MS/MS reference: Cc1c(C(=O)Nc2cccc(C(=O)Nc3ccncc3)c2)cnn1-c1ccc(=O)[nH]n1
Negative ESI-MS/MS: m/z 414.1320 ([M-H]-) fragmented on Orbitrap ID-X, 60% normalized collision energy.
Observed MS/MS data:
41.9981  16.9
64.0187  17.0
92.0500  10.5
105.0453  16.1
110.0354  100.0
133.0515  12.6
134.0353  12.9
145.0402  7.0
148.0510  7.3
169.0763  10.8
173.0347  15.2
175.0620  19.0
